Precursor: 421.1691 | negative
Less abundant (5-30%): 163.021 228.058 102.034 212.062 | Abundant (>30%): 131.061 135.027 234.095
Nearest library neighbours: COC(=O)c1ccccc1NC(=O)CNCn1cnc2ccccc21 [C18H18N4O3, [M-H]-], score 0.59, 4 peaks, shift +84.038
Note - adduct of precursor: [M-H]-
Write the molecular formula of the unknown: C23H26N4O2S
Key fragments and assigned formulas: 234.095 C13H16NOS-; 135.027 C8H7S-; 131.061 C8H7N2-
Substructures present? amide; benzene ring; pyrrolidine; thiophene; imidazole
Candidate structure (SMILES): Cn1c(CNC(=O)C2CCc3sc(C(=O)N4CCCC4)cc3C2)nc2ccccc21
Instrument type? Orbitrap ID-X
Which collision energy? NCE 60
